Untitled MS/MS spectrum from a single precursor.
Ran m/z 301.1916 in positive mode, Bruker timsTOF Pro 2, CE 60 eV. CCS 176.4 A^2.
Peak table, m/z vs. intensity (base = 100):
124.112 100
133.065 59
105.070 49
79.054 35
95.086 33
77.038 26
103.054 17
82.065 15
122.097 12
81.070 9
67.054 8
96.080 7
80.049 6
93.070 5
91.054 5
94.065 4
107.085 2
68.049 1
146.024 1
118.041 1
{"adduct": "[M+H]+", "neutral_mass": "300.1838", "precursor_ion": "C18H25N2O2+", "fragments": "133.065 C9H9O+, 124.112 C8H14N+, 105.070 C8H9+, 95.086 C7H11+, 79.054 C6H7+", "diagnostic_ions": "77.038 = phenyl", "formula": "C18H24N2O2", "rdbe": "8", "groups": "amide, secondary amine, benzene ring, pyrrolidine", "smiles": "O=C(NCc1cccc2c1OCC2)C12CCCCC1NCC2"}
